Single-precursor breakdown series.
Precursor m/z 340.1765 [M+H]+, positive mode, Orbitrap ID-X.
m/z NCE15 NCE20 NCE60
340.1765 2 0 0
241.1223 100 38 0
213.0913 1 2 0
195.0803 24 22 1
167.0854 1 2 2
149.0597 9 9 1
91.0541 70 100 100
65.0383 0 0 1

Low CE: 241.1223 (C16H17O2+) most intense. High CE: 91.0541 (C7H7+) most intense.
fragments	241.1223 C16H17O2+; 195.0803 C14H11O+; 91.0541 C7H7+
formula	C18H21N5O2
smiles	CCOc1cc(CNc2nnnn2C)ccc1OCc1ccccc1
